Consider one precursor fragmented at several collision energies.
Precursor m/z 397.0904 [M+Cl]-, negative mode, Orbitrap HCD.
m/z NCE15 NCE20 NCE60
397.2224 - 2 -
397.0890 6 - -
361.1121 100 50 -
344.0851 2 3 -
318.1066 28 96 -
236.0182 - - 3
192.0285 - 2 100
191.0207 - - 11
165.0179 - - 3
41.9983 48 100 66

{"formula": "C17H19FN4O2S", "class": "Organoheterocyclic compounds > Thiophenes > Thiophene carboxylic acids and derivatives", "smiles": "NC(=O)Nc1cc(-c2cccc(F)c2)sc1C(=O)NC1CCCNC1"}
